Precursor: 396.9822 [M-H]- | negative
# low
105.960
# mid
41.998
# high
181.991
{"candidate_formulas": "C16H12Cl2N2O4S (0.0 ppm), C11H12Cl2F4N2O3S (+3.3 ppm), C19H11Cl2F3S (-4.0 ppm), C10H8ClFN4O10 (-4.6 ppm); 112 CHNOPSFCl formulas within 5 ppm", "formula": "C16H12Cl2N2O4S", "fragments": "41.998 CNO-", "groups": "amide; lactam; sulfonamide; benzene ring; aryl chloride", "smiles": "O=C(CCN1C(=O)c2ccccc2S1(=O)=O)Nc1cc(Cl)ccc1Cl", "instrument": "Orbitrap ID-X", "collision_energy": "NCE 15/20/60 merged"}
